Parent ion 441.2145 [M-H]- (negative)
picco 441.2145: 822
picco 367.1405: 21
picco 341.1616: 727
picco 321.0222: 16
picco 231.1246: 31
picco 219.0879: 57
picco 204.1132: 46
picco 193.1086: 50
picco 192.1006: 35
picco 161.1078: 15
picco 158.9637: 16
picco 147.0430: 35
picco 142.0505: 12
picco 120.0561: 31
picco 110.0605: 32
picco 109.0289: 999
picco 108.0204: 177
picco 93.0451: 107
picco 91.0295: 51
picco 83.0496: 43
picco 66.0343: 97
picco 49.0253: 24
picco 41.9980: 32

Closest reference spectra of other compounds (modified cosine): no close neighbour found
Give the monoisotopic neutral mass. 442.2216
What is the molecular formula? C23H30N4O5
Which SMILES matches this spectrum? CC(C)(C)OC(=O)N1CCCC(C(=O)Nc2cnn(CC3COc4ccccc4O3)c2)C1
Instrument: Orbitrap ID-X
CE: merged NCE 20/45/60
